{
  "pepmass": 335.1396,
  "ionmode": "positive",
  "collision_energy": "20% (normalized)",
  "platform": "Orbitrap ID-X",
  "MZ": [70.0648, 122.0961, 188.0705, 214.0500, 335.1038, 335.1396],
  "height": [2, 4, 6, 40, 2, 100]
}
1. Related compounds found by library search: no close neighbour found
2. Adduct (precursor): [M+H]+
3. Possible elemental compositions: C11H20FN6O3P (+1.4 ppm), C20H18N2O3 (+1.7 ppm), C8H21F2N6O4P (-2.0 ppm), C10H16F2N8O3 (+2.9 ppm); 32 CHNOPSFCl formulas within 5 ppm
4. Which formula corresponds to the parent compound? C20H18N2O3
5. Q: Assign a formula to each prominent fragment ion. 214.0500 C12H8NO3+; 188.0705 C11H10NO2+; 122.0961 C8H12N+
6. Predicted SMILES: N(C(=O)c1ccco1)c1ccc(C(=O)Nc2cc(C)cc(C)c2)cc1
